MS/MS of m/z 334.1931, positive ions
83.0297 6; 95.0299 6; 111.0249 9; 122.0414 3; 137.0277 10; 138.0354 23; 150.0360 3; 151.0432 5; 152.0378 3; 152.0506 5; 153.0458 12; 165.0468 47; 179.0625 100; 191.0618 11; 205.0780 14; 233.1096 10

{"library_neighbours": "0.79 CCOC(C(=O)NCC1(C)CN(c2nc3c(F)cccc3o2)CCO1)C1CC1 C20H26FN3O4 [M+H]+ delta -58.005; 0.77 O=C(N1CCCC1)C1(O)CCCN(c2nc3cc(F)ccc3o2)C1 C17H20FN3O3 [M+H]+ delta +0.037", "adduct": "[M+H]+", "neutral_mass": "333.1853", "formula": "C18H24FN3O2", "fragments": "179.0625 C9H8FN2O+, 165.0468 C8H6FN2O+, 138.0354 C7H5FNO+", "smiles": "CC(C)(C)C(=O)NCC1CCCN(c2nc3ccc(F)cc3o2)C1", "instrument": "Bruker timsTOF Pro 2", "collision_energy": "60 eV", "ccs": "179.8"}
